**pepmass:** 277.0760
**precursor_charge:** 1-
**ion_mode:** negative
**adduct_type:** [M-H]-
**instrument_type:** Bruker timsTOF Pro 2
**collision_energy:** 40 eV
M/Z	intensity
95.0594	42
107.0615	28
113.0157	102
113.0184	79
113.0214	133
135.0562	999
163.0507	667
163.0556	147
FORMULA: C12H14N4O2S
PRECURSOR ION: C12H13N4O2S-
FRAGMENTS: 163.0507 C8H7N2O2-; 135.0562 C7H7N2O-; 113.0184 C4H5N2S-
SMILES: Cc1nc(C)c(CC(=O)Nc2ncc(C)s2)c(=O)[nH]1
NAME: 2-(2,4-dimethyl-6-oxo-1,6-dihydropyrimidin-5-yl)-N-(5-methyl-1,3-thiazol-2-yl)acetamide
